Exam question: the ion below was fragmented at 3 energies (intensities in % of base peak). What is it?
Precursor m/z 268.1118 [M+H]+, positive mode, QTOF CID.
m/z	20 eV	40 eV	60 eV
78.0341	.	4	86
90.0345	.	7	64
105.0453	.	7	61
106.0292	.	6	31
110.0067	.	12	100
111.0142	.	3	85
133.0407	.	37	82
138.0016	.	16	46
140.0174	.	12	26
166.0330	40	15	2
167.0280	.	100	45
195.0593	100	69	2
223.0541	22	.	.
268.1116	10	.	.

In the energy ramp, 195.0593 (C9H11N2OS+) starts as the base peak and 110.0067 (C5H4NS+) ends as it.
FRAGMENTS: 223.0541 C10H11N2O2S+; 195.0593 C9H11N2OS+; 167.0280 C7H7N2OS+; 166.0330 C8H8NOS+; 140.0174 C6H6NOS+; 138.0016 C6H4NOS+; 133.0407 C7H5N2O+; 111.0142 C5H5NS+
FORMULA: C12H17N3O2S
SMILES: CCSc1ccc(C(=O)NCC(=O)N(C)C)cn1
